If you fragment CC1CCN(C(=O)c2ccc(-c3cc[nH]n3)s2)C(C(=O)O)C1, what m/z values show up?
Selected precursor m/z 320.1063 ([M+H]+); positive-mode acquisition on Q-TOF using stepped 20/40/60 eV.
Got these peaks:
179.0090:6 177.0125:100[C8H5N2OS+] 149.0178:7[C7H5N2S+] 122.0073:7[C6H4NS+] 121.0115:13 105.0454:14 98.0972:4[C6H12N+] 77.0389:3[C6H5+]
